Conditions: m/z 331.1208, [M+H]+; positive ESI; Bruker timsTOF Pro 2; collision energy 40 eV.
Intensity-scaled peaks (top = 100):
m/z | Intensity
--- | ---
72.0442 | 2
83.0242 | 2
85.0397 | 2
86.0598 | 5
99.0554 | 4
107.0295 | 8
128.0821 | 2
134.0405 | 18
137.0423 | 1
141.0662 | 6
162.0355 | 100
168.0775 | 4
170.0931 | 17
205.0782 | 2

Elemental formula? C16H15FN4O3. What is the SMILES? Cc1nnc(C2CN(C(=O)c3cc4c(F)cccc4[nH]3)CCO2)o1.
